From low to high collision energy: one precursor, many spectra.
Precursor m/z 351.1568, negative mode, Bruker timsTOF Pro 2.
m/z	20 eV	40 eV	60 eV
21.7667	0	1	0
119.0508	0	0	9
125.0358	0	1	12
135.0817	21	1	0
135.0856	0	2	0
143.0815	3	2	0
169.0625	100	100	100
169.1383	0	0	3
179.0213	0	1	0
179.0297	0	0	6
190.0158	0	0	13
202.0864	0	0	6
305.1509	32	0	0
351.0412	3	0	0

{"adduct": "[M+HCOO]-", "formula": "C16H22N2O4", "smiles": "COc1cccc(C(C)C(=O)N2CCOC(C)C2C(N)=O)c1", "name": "(2R,3S)-4-[2-(3-methoxyphenyl)propanoyl]-2-methylmorpholine-3-carboxamide"}
